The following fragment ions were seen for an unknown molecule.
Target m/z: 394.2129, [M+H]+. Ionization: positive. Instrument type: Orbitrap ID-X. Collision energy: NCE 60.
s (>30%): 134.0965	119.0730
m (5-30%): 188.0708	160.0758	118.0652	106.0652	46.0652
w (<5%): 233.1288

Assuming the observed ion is [M+H]+, M is 394.2129 - 1.0073 = 393.2056 Da.
Neutral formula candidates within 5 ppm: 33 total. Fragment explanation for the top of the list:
C23H27N3O3 +1.0 ppm, 100%
C20H28FN3O4 -1.9 ppm, 100%
C18H28ClN7O +3.1 ppm, 100%
Candidate C23H27N3O3 preferred (+1.0 ppm, RDBE 12); candidates such as C20H28FN3O4 achieve the same coverage only with more heteroatom kinds.
Observed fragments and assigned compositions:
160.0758 C10H10NO+, loss of C13H18N2O2
134.0965 C9H12N+, loss of C14H16N2O3
119.0730 C8H9N+, loss of C15H19N2O3
106.0652 C7H8N+, loss of C16H20N2O3
46.0652 C2H8N+, loss of C21H20N2O3
The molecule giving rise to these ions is CCc1ccccc1N1CC(C(=O)Nc2ccc(CC(=O)N(C)C)cc2)CC1=O (C23H27N3O3).
